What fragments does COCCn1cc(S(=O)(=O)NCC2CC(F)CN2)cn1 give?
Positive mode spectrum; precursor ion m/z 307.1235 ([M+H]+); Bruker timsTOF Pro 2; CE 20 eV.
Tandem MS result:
ProductMz | relative abundance | ion
--- | --- | ---
82.0657 | 3 | C5H8N+
88.0561 | 7 | C4H7FN+
95.0608 | 2 | C5H7N2+
102.0718 | 41 | C5H9FN+
127.0869 | 85 | C6H11N2O+
161.0386 | 3 | 
181.0445 | 32 | C5H10FN2O2S+
189.0334 | 7 | C6H9N2O3S+
287.1183 | 2 | C11H19N4O3S+
290.0992 | 3 | C11H17FN3O3S+
307.1241 | 100 | C11H20FN4O3S+
